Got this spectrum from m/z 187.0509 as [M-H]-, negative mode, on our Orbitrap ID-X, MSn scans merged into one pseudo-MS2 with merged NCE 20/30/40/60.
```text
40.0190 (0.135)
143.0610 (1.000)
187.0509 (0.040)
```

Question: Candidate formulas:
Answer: C7H12ClF3 (+1.1 ppm), C10H8N2O2 (-2.1 ppm), C5H8F4N2O (+4.8 ppm); 4 CHNOPSFCl formulas within 5 ppm
Question: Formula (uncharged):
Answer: C10H8N2O2
Question: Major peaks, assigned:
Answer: 143.0610 C9H7N2-
Question: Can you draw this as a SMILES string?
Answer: O=C(O)c1ccccc1-c1ncc[nH]1
Question: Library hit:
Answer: 2-(1H-imidazol-2-yl)benzoic acid
